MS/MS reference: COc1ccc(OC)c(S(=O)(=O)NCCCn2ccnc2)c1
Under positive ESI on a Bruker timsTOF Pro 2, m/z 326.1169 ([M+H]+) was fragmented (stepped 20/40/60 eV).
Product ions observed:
strong (>30%): 326.1175 [C14H20N3O4S+]
medium (5-30%): 77.0391 [C6H5+] 79.0548 [C6H7+] 92.0260 94.0418 107.0512 109.0653 [C7H9O+] 137.0601 [C8H9O2+] 201.0220 [C8H9O4S+] 230.0485 [C9H12NO4S+] 258.0798 [C11H16NO4S+]
weak (<5%): 69.0453 [C3H5N2+] 105.0339 [C7H5O+] 125.0601 [C7H9O2+] 135.0526 153.0551
